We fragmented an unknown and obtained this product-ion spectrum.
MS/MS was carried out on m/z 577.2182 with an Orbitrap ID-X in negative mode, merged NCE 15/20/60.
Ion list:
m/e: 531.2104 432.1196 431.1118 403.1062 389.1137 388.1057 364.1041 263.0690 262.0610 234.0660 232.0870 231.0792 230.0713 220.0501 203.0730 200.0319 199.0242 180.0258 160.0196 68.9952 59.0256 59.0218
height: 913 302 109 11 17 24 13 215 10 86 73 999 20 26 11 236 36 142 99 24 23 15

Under [M+HCOO]-, neutral M equals 577.2182 - 44.9982 = 532.2200 Da.
Elemental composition C29H27F3N6O (+0.3 ppm, RDBE 18), picked from 203 formulas within 5 ppm.
The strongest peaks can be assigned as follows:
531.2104 C29H26F3N6O-, loss of formic acid from the adduct (CH2O2)
263.0690 C15H10F3O-, loss of C15H18N6O2
232.0870 C15H10N3-, loss of C15H18F3N3O3
Fragments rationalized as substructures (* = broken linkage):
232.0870 *c1ccc(C)c(C#Cc2cnc3[nH]ncc3c2)c1
Output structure Cc1ccc(C(=O)Nc2ccc(CN3CCN(C)CC3)c(C(F)(F)F)c2)cc1C#Cc1cnc2[nH]ncc2c1, formula C29H27F3N6O.
